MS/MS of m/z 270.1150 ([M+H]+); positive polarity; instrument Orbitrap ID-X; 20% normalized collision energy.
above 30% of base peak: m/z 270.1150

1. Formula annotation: C14H12FN5
